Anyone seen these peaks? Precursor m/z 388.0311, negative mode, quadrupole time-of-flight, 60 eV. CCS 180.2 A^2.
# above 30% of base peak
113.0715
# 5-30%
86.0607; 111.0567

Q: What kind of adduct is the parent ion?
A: [M+HCOO]-
Q: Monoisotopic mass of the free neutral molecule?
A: 343.0332
Q: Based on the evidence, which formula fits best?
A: C13H15BrFN3O2
Q: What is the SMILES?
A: C=CCNC(=O)CNC(=O)NCc1cc(F)cc(Br)c1
